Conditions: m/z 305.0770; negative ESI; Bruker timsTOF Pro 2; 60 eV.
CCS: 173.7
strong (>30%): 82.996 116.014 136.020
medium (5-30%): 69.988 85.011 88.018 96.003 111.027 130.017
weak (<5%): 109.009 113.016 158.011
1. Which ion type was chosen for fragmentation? [M-H]-
2. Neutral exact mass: 306.0838
3. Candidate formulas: C9H15ClN6O4 (-0.2 ppm), C15H15FN2O2S (+1.5 ppm), C9H21Cl2FN4S (-1.7 ppm); 60 CHNOPSFCl formulas within 10 ppm
4. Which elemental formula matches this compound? C15H15FN2O2S
5. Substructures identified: amide; benzene ring; thiophene; aryl fluoride
6. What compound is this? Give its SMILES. CCc1ccsc1C(=O)Nc1ccc(F)c(C(=O)NC)c1
